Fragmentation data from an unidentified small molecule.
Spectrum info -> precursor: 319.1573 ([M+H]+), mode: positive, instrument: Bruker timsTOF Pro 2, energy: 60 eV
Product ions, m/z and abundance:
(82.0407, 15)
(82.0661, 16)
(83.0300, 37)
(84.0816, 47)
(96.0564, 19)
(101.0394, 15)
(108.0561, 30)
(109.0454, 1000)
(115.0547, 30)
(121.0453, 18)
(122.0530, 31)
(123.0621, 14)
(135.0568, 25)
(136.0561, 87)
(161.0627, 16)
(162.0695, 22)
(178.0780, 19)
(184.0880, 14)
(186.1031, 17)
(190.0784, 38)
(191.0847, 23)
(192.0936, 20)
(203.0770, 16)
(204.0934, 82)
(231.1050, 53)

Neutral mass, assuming [M+H]+: 319.1573 - 1.0073 = 318.1500 Da.
Mass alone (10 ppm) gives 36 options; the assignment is C16H19FN4O2, error +2.6 ppm, RDBE 9.
Annotated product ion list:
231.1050 C12H12FN4+, loss of C4H8O2
204.0934 C11H11FN3+, loss of C5H9NO2
190.0784 C10H9FN3+, loss of C6H11NO2
109.0454 C7H6F+, loss of C9H14N4O2; fluorobenzyl
84.0816 C5H10N+, loss of C11H10FN3O2
The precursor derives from 2-{3-[(2-fluorophenyl)methyl]-5H,6H,7H,8H-[1,2,4]triazolo[4,3-a]pyrazin-7-yl}butanoic acid (C16H19FN4O2), SMILES CCC(C(=O)O)N1CCn2c(Cc3ccccc3F)nnc2C1.
